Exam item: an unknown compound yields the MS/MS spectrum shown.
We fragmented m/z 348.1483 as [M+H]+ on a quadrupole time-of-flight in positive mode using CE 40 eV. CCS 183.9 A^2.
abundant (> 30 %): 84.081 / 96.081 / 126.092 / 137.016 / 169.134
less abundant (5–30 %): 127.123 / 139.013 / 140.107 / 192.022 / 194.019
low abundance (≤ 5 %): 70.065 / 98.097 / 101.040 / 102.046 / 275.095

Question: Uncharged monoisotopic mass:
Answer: 347.1401
Question: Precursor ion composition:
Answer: C18H23ClN3O2+
Question: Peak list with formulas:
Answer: 169.134 C9H17N2O+, 126.092 C7H12NO+, 84.081 C5H10N+
Question: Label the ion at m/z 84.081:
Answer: C5H10N+
Question: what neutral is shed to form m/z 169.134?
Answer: C9H6ClNO
Question: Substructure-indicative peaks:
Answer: 84.081 = tetrahydropyridinium (piperidine type)
Question: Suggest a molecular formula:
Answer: C18H22ClN3O2
Question: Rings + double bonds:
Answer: 9
Question: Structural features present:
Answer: amide; tertiary amine; benzene ring; piperidine; aryl chloride
Question: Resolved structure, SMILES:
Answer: CC(=O)N(C)C1CCN(Cc2ncc(-c3ccccc3Cl)o2)CC1
Question: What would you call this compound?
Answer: N-(1-{[5-(2-chlorophenyl)-1,3-oxazol-2-yl]methyl}piperidin-4-yl)-N-methylacetamide
